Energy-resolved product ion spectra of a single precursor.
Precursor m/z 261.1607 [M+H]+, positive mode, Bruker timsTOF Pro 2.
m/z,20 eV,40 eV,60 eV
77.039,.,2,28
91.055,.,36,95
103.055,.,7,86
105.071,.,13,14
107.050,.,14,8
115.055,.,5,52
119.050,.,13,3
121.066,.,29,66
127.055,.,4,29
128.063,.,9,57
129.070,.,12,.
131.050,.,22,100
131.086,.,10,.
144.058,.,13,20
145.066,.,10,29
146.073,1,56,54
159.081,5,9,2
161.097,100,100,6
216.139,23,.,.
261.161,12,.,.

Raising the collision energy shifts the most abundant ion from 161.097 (C11H13O+) to 131.050 (C9H7O+).
Top-ranked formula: C15H20N2O2. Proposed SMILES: COc1cccc2c1CCC(NC1(C(N)=O)CC1)C2.
